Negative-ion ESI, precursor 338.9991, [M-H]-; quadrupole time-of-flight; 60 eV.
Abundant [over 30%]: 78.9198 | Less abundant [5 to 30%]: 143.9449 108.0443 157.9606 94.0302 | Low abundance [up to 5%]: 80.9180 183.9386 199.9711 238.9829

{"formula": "C13H13BrN2O4", "smiles": "Cc1oc(CNC(=O)c2cc(Br)cn2C)cc1C(=O)O"}
